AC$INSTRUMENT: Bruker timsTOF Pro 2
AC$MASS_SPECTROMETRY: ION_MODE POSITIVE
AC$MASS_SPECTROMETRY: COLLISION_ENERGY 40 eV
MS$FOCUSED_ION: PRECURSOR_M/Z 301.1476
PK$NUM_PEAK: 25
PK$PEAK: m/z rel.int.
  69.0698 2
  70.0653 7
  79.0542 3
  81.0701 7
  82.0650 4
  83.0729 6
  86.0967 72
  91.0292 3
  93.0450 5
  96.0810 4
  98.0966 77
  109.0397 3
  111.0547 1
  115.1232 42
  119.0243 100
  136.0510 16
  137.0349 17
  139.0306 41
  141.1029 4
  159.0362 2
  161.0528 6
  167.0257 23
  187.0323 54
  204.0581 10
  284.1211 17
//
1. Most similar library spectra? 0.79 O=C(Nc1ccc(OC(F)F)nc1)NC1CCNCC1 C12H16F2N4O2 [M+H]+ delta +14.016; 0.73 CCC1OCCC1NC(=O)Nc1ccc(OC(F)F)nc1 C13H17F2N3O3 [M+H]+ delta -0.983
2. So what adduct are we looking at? [M+H]+
3. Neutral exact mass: 300.1398
4. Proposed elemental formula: C13H18F2N4O2
5. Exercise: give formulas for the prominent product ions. 119.0243 C6H3N2O+; 98.0966 C6H12N+; 86.0967 C5H12N+
6. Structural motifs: secondary amine; urea; pyridine; pyrrolidine
7. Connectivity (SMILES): CC1(C)NCCC1NC(=O)Nc1ccc(OC(F)F)nc1
